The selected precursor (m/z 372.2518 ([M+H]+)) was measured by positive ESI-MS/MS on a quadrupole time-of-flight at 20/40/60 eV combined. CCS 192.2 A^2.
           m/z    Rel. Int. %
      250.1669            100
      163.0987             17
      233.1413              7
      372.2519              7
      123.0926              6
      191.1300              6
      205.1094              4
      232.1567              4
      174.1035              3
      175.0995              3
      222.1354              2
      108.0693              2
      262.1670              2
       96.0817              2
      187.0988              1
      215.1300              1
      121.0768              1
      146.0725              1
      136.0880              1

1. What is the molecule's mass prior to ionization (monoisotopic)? 371.2434
2. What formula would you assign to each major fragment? 250.1669 C12H20N5O+, 233.1413 C12H17N4O+, 191.1300 C10H15N4+, 163.0987 C8H11N4+, 123.0926 C7H11N2+
3. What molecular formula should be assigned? C19H29N7O
4. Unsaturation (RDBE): 9
5. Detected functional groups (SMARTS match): amide, secondary amine, aniline nitrogen, pyrrolidine, imidazole, pyrimidine
6. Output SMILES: CNC(=O)c1nc(C)c(C)c(N2CCC(NCc3nc(C(C)C)c[nH]3)C2)n1
